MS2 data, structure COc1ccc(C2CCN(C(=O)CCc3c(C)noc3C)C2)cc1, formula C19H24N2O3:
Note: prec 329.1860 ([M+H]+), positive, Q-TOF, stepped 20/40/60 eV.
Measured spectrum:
#ProductMz;rel. int.;ion
91.0555;44;C7H7+
110.0611;155;C6H8NO+
121.0661;67;C8H9O+
131.0500;23;C9H7O+
146.0736;45;C10H10O+
152.0715;56;C8H10NO2+
161.0967;148;C11H13O+
178.1237;115;C11H16NO+
246.1496;21;
288.1612;57;
329.1869;999;C19H25N2O3+
